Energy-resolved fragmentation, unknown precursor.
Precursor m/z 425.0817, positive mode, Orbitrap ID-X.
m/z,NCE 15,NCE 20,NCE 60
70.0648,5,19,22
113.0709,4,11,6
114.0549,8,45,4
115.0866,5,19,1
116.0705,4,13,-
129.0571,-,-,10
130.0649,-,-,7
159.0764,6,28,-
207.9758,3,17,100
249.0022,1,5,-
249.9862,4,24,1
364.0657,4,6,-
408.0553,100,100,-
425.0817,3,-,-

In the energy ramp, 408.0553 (C17H19BrN3O4+) starts as the base peak and 207.9758 (C9H7BrN+) ends as it.
Q: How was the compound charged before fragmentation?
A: [M+H]+
Q: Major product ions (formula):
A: 408.0553 C17H19BrN3O4+, 249.9862 C11H9BrNO+, 207.9758 C9H7BrN+, 159.0764 C6H11N2O3+, 116.0705 C5H10NO2+, 115.0866 C5H11N2O+, 114.0549 C5H8NO2+, 113.0709 C5H9N2O+
Q: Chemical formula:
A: C17H21BrN4O4
Q: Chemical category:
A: Organic acids and derivatives > Carboxylic acids and derivatives > Amino acids, peptides, and analogues
Q: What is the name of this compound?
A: EiM08-12025
Q: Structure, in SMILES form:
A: NC(=O)NCCCC(NC(=O)CCn1ccc2c(Br)cccc21)C(=O)O
